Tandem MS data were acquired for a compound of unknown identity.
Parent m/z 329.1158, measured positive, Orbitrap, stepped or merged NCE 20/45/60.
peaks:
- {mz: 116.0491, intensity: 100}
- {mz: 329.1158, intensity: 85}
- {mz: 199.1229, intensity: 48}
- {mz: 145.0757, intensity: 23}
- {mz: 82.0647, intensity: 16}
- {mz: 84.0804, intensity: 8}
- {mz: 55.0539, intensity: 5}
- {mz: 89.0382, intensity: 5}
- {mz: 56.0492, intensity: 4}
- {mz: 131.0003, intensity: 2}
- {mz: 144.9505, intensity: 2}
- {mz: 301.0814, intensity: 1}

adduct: [M+H]+
formula: C17H17ClN4O
groups: tertiary amine, nitrile, benzene ring, piperidine, pyrimidine, aryl chloride
smiles: N#Cc1cccc(CN2CCC(Oc3ncc(Cl)cn3)CC2)c1
